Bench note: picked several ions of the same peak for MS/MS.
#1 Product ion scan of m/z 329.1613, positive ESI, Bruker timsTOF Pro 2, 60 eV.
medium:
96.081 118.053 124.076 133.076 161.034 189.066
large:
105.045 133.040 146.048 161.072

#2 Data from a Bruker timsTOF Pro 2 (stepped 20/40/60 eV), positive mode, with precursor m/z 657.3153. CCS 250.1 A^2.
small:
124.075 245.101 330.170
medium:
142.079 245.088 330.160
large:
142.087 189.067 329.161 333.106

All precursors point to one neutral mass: 328.1540 from 329.1613 as [M+H]+; 328.1540 from 657.3153 as [2M+H]+.
Give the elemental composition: C17H20N4O3. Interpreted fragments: from the [2M+H]+ precursor, 189.067 C10H9N2O2+. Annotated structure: c1cc2[nH]c(=O)n(CC)c2cc1C(=O)N1CC(N2CCCC2=O)C1.
